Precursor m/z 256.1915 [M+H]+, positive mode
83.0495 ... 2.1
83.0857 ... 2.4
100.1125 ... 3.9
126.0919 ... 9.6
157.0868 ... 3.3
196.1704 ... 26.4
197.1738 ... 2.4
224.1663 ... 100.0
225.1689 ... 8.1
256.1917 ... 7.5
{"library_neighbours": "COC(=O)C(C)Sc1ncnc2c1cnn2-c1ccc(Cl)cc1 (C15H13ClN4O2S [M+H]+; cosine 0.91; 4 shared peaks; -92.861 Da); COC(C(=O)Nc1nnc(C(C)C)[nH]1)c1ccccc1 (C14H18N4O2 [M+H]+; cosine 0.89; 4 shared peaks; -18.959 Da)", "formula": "C14H25NO3", "fragments": "224.1663 C13H22NO2+; 196.1704 C12H22NO+; 157.0868 C8H13O3+; 126.0919 C7H12NO+; 100.1125 C6H14N+", "neutral_losses": "CH4O (methanol) to 224.1663", "groups": "ester, amide, methoxy, pyrrolidine", "smiles": "COC(=O)CC(C)(C)CC(=O)N1CC(C)C(C)C1", "instrument": "Bruker timsTOF Pro 2", "collision_energy": "20/40/60 eV combined", "ccs": "157.6"}
